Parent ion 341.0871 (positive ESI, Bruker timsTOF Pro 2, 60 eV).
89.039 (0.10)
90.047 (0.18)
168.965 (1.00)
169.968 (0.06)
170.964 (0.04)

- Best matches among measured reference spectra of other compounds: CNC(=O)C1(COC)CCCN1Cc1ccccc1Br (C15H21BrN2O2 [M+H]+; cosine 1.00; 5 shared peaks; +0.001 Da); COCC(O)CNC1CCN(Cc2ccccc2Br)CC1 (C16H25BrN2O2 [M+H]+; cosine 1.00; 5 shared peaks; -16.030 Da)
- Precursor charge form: [M+H]+
- exact_mass_neutral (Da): 340.0786
- MolecularFormula: C15H21BrN2O2
- Precursor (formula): C15H22BrN2O2+
- What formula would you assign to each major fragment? 168.965 C7H6Br+, 90.047 C7H6+, 89.039 C7H5+
- Translate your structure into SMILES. CNC(=O)C1(COC)CCCN1Cc1cccc(Br)c1
